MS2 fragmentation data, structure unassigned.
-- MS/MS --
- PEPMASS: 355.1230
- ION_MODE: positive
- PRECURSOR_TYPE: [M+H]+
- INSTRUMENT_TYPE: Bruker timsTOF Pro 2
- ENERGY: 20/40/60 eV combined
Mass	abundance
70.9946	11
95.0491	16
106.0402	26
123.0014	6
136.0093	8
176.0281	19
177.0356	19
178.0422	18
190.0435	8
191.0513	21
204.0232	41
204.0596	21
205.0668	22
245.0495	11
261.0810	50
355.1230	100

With [M+H]+ as the ion type, we get M = 355.1230 - 1.0073 = 354.1157.
Accurate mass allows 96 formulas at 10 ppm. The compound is C18H18N4O2S (+1.9 ppm, 12 rings plus double bonds).
My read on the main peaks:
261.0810 C12H13N4OS+, loss of C6H6O
245.0495 C11H9N4OS+, loss of C7H10O
204.0232 C9H6N3OS+, loss of C9H13NO
178.0422 C8H8N3S+, loss of C10H11NO2
176.0281 C8H6N3S+, loss of C10H13NO2
95.0491 C6H7O+, loss of C12H12N4OS
Candidate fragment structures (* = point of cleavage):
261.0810 *N(C(=O)c1sc(-c2ncccn2)nc1C)C1CC1
245.0495 *c1nc(-c2ncccn2)sc1C(=O)N(*)C1CC1
204.0232 *C(=O)c1sc(-c2ncccn2)nc1C
178.0422 *c1sc(-c2ncccn2)nc1C
The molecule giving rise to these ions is Cc1ccc(CN(C(=O)c2sc(-c3ncccn3)nc2C)C2CC2)o1 (C18H18N4O2S).
